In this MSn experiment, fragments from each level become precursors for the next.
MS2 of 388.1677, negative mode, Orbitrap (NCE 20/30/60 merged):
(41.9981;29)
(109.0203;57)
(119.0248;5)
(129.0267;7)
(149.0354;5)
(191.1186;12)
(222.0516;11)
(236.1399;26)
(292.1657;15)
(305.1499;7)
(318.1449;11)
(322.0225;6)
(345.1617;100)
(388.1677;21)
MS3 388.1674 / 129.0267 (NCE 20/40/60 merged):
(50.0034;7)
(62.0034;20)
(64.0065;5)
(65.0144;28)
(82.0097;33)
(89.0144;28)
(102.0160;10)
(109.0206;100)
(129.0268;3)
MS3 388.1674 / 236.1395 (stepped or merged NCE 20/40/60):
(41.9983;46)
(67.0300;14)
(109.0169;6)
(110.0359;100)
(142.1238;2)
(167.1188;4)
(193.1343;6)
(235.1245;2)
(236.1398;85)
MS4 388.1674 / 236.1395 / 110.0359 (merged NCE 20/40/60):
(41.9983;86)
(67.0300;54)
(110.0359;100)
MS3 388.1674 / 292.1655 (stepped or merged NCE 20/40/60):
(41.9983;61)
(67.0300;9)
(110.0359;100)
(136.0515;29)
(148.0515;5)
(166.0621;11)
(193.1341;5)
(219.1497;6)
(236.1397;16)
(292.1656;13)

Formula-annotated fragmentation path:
C17H24F2N3O5-, minus C12H21NO5 gives C5H3F2N2-
C17H24F2N3O5-, minus C5H6F2O3 gives C12H18N3O2-, minus C8H14O gives C4H4N3O-
C17H24F2N3O5-, minus C2H2F2O2 gives C15H22N3O3-
Adduct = [M-H]-
Formula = C17H25F2N3O5
Smiles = CCCC(CCC)C(=O)Nc1ccn(C2OC(CO)C(O)C2(F)F)c(=O)n1
